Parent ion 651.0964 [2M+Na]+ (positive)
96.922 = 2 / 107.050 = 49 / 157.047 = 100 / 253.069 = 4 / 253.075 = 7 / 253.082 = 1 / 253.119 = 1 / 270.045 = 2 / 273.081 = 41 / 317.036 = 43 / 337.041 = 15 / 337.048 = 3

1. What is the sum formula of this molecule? C13H12F2N2O3S
2. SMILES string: Cc1cnc(S(=O)(=O)Cc2ccc(OC(F)F)cc2)nc1
3. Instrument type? Bruker timsTOF Pro 2
4. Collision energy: 60 eV
5. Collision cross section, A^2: 282.4
